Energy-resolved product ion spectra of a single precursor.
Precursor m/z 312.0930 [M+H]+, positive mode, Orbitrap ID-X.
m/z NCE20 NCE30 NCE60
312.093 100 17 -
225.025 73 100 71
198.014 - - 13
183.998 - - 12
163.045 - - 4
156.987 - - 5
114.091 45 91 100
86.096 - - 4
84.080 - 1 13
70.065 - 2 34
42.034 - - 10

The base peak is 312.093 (C14H19ClN3OS+) when the collision energy is low and 114.091 (C6H12NO+) when it is high.
{"fragments": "225.025 C10H10ClN2S+; 183.998 C8H7ClNS+; 114.091 C6H12NO+; 84.080 C5H10N+; 70.065 C4H8N+; 42.034 C2H4N+", "formula": "C14H18ClN3OS", "name": "6-chloro-4-methyl-N-(2-morpholinoethyl)benzo[d]thiazol-2-amine", "smiles": "Cc1cc(Cl)cc2sc(NCCN3CCOCC3)nc12"}
